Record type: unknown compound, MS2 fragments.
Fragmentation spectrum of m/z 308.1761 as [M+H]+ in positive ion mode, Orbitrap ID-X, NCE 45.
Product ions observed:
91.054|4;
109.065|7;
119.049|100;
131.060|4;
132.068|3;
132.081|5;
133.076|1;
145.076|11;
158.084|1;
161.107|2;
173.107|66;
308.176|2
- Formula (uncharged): C19H21N3O
- Please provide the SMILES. CCCn1c(CNC(=O)c2cccc(C)c2)nc2ccccc21
